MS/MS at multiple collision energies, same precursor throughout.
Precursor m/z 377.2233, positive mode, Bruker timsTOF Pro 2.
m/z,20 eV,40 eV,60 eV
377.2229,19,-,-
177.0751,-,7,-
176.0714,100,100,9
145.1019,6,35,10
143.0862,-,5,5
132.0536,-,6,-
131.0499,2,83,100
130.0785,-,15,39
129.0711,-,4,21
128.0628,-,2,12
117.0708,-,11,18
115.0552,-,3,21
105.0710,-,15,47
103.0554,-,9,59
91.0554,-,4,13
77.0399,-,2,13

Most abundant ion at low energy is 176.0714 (C10H10NO2+); at high energy it is 131.0499 (C9H7O+).
1. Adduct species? [M+H]+
2. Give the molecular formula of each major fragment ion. 176.0714 C10H10NO2+, 145.1019 C11H13+, 131.0499 C9H7O+, 130.0785 C10H10+, 129.0711 C10H9+, 128.0628 C10H8+, 117.0708 C9H9+, 115.0552 C9H7+
3. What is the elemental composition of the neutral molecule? C24H28N2O2
4. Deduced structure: Cc1ccccc1C1CC(N(C(=O)c2ccc(CCC(N)=O)cc2)C2CC2)C1
5. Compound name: 4-(2-carbamoylethyl)-N-cyclopropyl-N-[3-(2-methylphenyl)cyclobutyl]benzamide
